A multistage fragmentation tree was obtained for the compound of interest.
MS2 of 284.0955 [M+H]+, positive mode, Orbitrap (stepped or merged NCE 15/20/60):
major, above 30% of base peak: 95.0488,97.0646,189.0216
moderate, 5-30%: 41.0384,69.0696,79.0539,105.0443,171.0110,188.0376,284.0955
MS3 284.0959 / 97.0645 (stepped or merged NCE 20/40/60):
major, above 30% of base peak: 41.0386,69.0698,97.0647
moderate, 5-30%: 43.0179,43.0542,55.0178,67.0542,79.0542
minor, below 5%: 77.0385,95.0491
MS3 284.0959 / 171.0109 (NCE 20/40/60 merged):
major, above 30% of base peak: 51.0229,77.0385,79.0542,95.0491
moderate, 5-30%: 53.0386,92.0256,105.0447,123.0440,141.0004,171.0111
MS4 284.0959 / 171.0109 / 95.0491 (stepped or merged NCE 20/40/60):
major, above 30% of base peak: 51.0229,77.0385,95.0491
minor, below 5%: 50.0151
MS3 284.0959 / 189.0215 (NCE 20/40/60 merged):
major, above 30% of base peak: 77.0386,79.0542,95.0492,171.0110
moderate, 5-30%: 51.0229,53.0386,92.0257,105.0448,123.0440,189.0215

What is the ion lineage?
C13H18NO4S+, minus C7H9NO3S gives C6H9O+
C13H18NO4S+, minus C6H11NO gives C7H7O3S+, minus CO2S gives C6H7O+
- Identify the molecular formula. C13H17NO4S
- Deduced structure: COc1ccccc1S(=O)(=O)NC(=O)C1CC1(C)C
- Compound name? (1S)-N-(2-methoxybenzenesulfonyl)-2,2-dimethylcyclopropane-1-carboxamide
